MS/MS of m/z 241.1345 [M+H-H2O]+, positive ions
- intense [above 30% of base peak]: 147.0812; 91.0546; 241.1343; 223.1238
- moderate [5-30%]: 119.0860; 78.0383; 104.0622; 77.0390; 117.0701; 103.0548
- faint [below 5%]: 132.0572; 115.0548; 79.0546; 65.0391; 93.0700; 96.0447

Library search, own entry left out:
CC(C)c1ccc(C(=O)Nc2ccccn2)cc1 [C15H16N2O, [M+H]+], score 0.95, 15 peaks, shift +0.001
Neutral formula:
C15H18N2O2
Peak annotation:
147.0812 C10H11O+, 119.0860 C9H11+, 91.0546 C7H7+
Going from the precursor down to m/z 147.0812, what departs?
C5H6N2
Structure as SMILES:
Cc1noc(C)c1NC(=O)CCCc1ccccc1
Which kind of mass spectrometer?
Bruker timsTOF Pro 2
Which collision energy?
stepped 20/40/60 eV
Collision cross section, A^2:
159.2
